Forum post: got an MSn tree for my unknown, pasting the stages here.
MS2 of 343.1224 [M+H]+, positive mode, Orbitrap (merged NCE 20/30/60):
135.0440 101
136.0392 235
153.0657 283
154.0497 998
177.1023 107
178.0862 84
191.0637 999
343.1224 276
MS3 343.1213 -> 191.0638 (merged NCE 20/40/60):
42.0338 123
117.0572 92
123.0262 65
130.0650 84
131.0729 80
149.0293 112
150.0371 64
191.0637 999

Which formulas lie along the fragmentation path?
C17H19N4O2S+ -(C7H8N2O2)-> C10H11N2S+
Assigned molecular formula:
C17H18N4O2S
Deduced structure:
Cn1cc(-c2ccc(CCNC(=O)c3cccn(C)c3=O)s2)cn1
